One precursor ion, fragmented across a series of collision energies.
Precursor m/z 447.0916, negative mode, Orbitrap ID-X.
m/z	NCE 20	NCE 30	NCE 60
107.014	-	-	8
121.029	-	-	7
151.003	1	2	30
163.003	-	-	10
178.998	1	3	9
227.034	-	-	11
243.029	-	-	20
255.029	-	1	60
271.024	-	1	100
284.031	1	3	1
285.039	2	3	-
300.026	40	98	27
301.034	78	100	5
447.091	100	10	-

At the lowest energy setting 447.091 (C21H19O11-) is the base peak; at the highest, 271.024 (C14H7O6-) is.
Adduct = [M-H]-
Fragments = 301.034 C15H9O7-; 300.026 C15H8O7-; 271.024 C14H7O6-; 255.029 C14H7O5-; 243.029 C13H7O5-; 163.003 C8H3O4-; 151.003 C7H3O4-
Formula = C21H20O11
Class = Phenylpropanoids and polyketides > Flavonoids > Flavonoid glycosides
Np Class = Shikimates and Phenylpropanoids / Flavonoids / Flavonols
Name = quercitrin
Smiles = CC1OC(Oc2c(-c3ccc(O)c(O)c3)oc3cc(O)cc(O)c3c2=O)C(O)C(O)C1O
Reported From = Hypericum perforatum, Malus pumila and others
